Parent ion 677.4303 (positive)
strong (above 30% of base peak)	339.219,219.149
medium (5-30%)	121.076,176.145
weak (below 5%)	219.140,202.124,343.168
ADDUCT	[2M+H]+
FORMULA	C20H26N4O
PRECURSOR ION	C40H53N8O2+
SMILES	CC1(c2ccccc2)CCCN(C(=O)NC2CCCc3cn[nH]c32)C1
INSTRUMENT	Bruker timsTOF Pro 2
COLLISION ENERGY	20/40/60 eV combined
CCS	254.2
